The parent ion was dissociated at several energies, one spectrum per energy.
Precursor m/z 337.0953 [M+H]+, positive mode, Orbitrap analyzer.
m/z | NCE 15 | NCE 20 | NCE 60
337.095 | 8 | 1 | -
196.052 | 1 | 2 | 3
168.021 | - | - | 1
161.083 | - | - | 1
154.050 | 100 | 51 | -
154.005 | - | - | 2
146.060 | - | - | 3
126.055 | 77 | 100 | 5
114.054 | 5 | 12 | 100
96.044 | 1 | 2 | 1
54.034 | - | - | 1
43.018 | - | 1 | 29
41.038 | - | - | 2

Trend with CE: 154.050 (C7H8NO3+) dominant early, 114.054 (C5H8NO2+) dominant late.
Fragments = 154.050 C7H8NO3+; 126.055 C6H8NO2+; 114.054 C5H8NO2+; 43.018 C2H3O+
Formula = C16H17ClN2O4
Smiles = Cc1cc(COCC(=O)N2CC(C)Oc3ccc(Cl)cc32)no1
